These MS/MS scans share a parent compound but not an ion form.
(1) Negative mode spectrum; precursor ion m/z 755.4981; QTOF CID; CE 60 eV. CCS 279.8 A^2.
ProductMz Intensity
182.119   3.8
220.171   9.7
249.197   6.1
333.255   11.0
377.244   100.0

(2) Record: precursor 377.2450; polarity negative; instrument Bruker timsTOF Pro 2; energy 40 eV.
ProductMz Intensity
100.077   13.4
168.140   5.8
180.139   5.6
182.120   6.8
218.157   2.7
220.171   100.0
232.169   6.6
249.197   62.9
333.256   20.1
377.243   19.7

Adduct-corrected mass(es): 378.2527 from 755.4981 as [2M-H]-, 378.2523 from 377.2450 as [M-H]-.
Question: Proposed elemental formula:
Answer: C21H34N2O4
Question: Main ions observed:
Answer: from the [M-H]- precursor, 333.256 C20H33N2O2-, 249.197 C15H25N2O-, 220.171 C14H22NO-, 182.120 C10H16NO2-, 100.077 C5H10NO-
Question: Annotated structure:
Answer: CCC(C)C(=O)N1CCCC(C(=O)N2CCC(C(=O)O)C3CCCCC32)C1
Question: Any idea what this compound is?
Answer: 1-[1-(2-methylbutanoyl)piperidine-3-carbonyl]-decahydroquinoline-4-carboxylic acid
